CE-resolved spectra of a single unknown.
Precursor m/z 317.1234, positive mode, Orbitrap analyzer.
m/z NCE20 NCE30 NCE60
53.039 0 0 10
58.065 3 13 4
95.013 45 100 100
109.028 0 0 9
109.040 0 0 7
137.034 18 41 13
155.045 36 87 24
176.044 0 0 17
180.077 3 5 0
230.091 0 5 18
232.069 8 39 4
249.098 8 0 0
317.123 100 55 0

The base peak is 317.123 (C15H17N4O4+) when the collision energy is low and 95.013 (C5H3O2+) when it is high.
Question: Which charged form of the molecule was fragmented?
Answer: [M+H]+
Question: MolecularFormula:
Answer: C15H16N4O4
Question: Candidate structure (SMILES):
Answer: Cn1nc(C(=O)N2CCN(C(=O)c3ccco3)CC2)ccc1=O
